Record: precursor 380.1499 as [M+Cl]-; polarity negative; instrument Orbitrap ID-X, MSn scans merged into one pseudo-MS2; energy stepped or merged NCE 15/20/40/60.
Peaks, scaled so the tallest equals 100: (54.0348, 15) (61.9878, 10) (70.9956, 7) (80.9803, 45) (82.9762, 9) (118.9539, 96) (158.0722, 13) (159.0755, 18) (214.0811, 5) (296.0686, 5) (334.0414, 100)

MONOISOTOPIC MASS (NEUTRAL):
345.1801
Which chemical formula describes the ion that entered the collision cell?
C17H23ClN5O3-
Which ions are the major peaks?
158.0722 C9H8N3-, 54.0348 C3H4N-
Fragment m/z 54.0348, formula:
C3H4N-
How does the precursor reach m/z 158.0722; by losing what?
C8H15ClN2O3
Formula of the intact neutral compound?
C17H23N5O3
double_bond_equivalents:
9
Does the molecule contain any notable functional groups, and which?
urea, pyrrolidine, furan
Which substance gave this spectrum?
1-[(FURAN-2-YL)METHYL]-3-[1-(3-PROPOXYPYRAZIN-2-YL)PYRROLIDIN-3-YL]UREA
Enter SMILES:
CCCOc1nccnc1N1CCC(NC(=O)NCc2ccco2)C1
